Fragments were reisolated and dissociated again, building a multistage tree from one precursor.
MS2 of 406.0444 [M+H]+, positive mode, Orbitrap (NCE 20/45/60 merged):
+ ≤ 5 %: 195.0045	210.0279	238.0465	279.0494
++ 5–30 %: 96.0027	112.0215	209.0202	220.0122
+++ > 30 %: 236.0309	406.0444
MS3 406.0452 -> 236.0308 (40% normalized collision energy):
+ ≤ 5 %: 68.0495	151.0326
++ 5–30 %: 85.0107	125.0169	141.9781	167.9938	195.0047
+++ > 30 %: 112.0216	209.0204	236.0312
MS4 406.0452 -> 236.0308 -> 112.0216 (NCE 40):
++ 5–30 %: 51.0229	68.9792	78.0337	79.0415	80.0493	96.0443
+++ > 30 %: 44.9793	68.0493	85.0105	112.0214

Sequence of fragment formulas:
C18H17ClN3O2S2+ -(C8H7ClO2)-> C10H10N3S2+ -(C5H4N2S)-> C5H6NS+
{"formula": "C18H16ClN3O2S2", "name": "GNF-Pf-2618", "smiles": "Cc1nc(-c2nc3c(s2)CN(C(=O)COc2ccc(Cl)cc2)CC3)cs1"}
